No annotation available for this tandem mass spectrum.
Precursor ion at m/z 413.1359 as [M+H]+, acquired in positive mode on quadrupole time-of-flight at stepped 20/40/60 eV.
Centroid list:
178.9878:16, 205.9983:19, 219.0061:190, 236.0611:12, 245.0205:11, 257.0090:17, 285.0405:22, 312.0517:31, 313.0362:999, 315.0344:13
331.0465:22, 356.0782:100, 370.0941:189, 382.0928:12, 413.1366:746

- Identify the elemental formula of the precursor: C19H21ClF3N4O+
- Neutral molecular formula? C19H20ClF3N4O
- Suggested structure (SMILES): Clc1ccc(C(F)(F)F)cc1-n1nc(C(=O)N2CCN(C)CC2)c2c1CCC2
